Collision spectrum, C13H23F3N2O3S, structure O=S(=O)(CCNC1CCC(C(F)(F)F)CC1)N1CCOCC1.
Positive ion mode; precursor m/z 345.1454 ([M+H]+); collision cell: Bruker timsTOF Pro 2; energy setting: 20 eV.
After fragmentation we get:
88.0762 412
108.0121 143
166.0540 55
180.1002 131
194.1151 33
195.0804 25
258.0772 529
260.0739 32
345.1459 999
